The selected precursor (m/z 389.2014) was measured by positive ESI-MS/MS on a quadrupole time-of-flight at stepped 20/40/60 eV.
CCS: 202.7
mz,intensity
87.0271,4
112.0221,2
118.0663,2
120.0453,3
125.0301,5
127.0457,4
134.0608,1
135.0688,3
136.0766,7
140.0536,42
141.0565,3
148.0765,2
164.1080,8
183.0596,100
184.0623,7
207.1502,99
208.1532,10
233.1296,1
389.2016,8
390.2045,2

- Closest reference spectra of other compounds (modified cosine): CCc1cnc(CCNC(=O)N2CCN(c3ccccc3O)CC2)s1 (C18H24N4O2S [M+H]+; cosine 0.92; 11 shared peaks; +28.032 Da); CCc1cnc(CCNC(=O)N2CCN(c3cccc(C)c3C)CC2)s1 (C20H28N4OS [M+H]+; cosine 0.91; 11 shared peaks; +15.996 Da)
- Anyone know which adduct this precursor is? [M+H]+
- Top-ranked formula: C20H28N4O2S
- SMILES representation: CCOc1ccccc1N1CCN(C(=O)NCCc2ncc(CC)s2)CC1
